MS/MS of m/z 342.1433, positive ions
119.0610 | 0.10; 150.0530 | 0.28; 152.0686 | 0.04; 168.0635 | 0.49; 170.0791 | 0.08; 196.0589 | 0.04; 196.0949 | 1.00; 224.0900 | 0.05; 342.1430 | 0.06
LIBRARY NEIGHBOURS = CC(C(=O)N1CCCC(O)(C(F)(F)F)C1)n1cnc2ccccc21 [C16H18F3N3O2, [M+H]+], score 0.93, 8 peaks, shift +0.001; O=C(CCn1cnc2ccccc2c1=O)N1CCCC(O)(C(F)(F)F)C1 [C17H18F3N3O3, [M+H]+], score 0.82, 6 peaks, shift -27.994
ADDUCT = [M+H]+
NEUTRAL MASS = 341.1351
CANDIDATE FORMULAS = C8H20ClF4N7O (+1.8 ppm), C13H20ClN7O2 (-2.0 ppm), C16H18F3N3O2 (+2.7 ppm), C11H21F2N5O3S (+7.9 ppm); 57 CHNOPSFCl formulas within 10 ppm
FORMULA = C16H18F3N3O2
NAME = 2-(1H-1,3-benzodiazol-1-yl)-1-[4-hydroxy-4-(trifluoromethyl)piperidin-1-yl]propan-1-one
SMILES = CC(C(=O)N1CCC(O)(C(F)(F)F)CC1)n1cnc2ccccc21
INSTRUMENT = Bruker timsTOF Pro 2
COLLISION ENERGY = 40 eV
CCS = 177.4
